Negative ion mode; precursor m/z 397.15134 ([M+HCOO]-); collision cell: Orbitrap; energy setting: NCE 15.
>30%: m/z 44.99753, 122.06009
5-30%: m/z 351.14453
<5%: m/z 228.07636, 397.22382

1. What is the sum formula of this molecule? C19H20N4O3
2. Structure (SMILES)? O=C(NCC(O)c1ccc(-n2cccn2)cc1)c1noc2c1CCCC2
